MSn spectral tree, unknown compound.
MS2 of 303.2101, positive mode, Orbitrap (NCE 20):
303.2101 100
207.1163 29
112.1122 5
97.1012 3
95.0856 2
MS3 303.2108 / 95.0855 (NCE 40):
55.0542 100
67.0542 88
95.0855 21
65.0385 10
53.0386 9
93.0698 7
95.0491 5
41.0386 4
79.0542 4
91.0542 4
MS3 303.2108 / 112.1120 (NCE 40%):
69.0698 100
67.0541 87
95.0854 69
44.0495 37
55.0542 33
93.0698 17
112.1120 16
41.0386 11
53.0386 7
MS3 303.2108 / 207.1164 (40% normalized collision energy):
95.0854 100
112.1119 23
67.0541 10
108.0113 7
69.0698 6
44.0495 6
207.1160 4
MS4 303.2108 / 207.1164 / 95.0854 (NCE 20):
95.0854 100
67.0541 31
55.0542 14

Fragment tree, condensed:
C15H31N2O2S+, minus C8H20N2O2S gives C7H11+
C15H31N2O2S+, minus C8H17NO2S gives C7H14N+
C15H31N2O2S+, minus C7H12 gives C8H19N2O2S+, minus CH8N2O2S gives C7H11+
1. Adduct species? [M+H]+
2. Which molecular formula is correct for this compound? C15H30N2O2S
3. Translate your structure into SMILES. CC(NCC1CCCCC1NS(C)(=O)=O)C1CCCC1
